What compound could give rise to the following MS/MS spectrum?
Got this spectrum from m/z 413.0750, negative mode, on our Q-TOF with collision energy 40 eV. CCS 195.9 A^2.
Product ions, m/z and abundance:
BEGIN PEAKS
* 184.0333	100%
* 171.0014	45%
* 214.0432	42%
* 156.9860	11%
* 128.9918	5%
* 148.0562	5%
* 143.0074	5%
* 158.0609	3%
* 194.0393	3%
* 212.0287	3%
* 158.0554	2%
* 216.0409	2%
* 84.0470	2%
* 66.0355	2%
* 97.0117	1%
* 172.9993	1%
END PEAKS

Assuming [M+HCOO]-, what neutral mass results? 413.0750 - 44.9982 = 368.0768 Da.
155 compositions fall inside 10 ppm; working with C17H18ClFN2O2S (+1.7 ppm; RDBE 9).
Here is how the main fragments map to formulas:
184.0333 C9H8ClFN-, loss of C9H11NO4S
171.0014 C8H5ClFO-, loss of C10H14N2O3S
158.0609 C10H8NO-, loss of C8H11ClFNO3S
156.9860 C7H3ClFO-, loss of C11H16N2O3S
148.0562 C9H7FN-, loss of C9H12ClNO4S
143.0074 C7H5ClF-, loss of C11H14N2O4S
128.9918 C6H3ClF-, loss of C12H16N2O4S
Bond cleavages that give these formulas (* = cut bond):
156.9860 *OC(*)c1ccc(F)c(Cl)c1
143.0074 *C(*)c1ccc(F)c(Cl)c1
128.9918 *c1ccc(F)c(Cl)c1
Conclusion: 2-(3-chloro-4-fluorophenyl)-N-[2-(thiophen-2-yl)ethyl]morpholine-4-carboxamide, C17H18ClFN2O2S, O=C(NCCc1cccs1)N1CCOC(c2ccc(F)c(Cl)c2)C1.
Stereochemical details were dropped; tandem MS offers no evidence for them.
